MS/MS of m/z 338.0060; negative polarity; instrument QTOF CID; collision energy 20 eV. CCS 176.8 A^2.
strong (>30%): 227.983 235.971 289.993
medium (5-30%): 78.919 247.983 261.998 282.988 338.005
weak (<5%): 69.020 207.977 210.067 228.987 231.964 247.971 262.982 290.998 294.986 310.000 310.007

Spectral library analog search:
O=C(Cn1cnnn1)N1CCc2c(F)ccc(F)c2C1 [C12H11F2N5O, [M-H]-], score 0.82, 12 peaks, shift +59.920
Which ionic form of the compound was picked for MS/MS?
[M-H]-
What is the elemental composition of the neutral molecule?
C12H11BrFN5O
Any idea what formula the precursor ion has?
C12H10BrFN5O-
Fragment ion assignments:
235.971 C10H7BrNO-; 227.983 C9H8BrFN-; 78.919 Br-
Informative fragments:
78.919 = bromide
Rings/DBs:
9
Any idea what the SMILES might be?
O=C(Cn1cnnn1)N1CCc2cc(Br)cc(F)c2C1
Assigned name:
1-(6-bromo-8-fluoro-1,2,3,4-tetrahydroisoquinolin-2-yl)-2-(1H-1,2,3,4-tetrazol-1-yl)ethan-1-one
